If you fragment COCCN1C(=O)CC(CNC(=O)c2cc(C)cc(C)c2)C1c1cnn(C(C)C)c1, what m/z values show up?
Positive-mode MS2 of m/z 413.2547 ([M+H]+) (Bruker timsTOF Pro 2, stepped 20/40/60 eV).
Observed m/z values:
[107.061,0.08] C6H7N2+, [119.061,0.11] C7H7N2+, [133.066,0.09] C9H9O+, [142.087,0.15] C7H12NO2+, [147.057,0.07] C8H7N2O+, [154.087,1.00] C8H12NO2+, [161.108,0.08] C10H13N2+, [190.099,0.09] C10H12N3O+
[232.145,0.23] C13H18N3O+, [252.171,0.22] C13H22N3O2+, [264.171,0.37] C14H22N3O2+, [413.256,0.11] C23H33N4O3+
Ion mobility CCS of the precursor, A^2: 206.2
